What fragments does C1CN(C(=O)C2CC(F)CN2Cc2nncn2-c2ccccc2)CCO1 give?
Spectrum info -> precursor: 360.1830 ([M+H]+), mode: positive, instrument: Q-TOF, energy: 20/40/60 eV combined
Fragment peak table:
77.039|25
80.050|36
100.076|564 C5H10NO+
102.072|65 C5H9FN+
131.061|129 C5H8FN2O+
146.072|54
158.072|211
215.120|262 C10H16FN2O2+
225.114|529
245.120|1000 C13H14FN4+
273.115|151 C14H14FN4O+
360.184|199 C18H23FN5O2+
Ion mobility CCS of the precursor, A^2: 186.3
